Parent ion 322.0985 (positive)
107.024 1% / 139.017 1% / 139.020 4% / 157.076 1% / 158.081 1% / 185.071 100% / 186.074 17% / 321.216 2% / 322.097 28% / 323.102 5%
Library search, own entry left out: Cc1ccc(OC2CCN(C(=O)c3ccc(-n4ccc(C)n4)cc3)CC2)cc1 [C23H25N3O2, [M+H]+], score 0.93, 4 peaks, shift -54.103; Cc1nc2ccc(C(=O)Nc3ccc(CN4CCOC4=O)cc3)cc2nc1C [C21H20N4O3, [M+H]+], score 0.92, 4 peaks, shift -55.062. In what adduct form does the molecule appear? [M+H-NH3]+. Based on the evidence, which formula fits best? C18H15FN4O2. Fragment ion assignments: 185.071 C11H9N2O+. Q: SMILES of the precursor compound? n1(Cc2ccc(C(=O)Nc3ccc(C(N)=O)c(F)c3)cc2)cccn1. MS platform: Bruker timsTOF Pro 2. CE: 20 eV. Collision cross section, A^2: 180.0.
